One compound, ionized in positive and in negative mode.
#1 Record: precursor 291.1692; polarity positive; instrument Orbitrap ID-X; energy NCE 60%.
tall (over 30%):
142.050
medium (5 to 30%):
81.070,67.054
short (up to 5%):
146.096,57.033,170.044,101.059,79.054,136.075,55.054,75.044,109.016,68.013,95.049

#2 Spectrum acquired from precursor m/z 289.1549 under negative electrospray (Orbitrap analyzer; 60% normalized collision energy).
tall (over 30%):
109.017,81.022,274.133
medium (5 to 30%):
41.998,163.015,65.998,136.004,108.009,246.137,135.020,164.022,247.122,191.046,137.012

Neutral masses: 290.1619 from 291.1692 as [M+H]+, 290.1622 from 289.1549 as [M-H]-.
Provide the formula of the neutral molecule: C16H22N2O3. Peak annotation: from the [M-H]- precursor, 274.133 C15H18N2O3-; 163.015 C7H3N2O3-; 109.017 C5H3NO2-; 81.022 C4H3NO-; 41.998 CNO-. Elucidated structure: COc1c[nH]c(C(=O)NC2CC2C2CCCCC2)cc1=O.
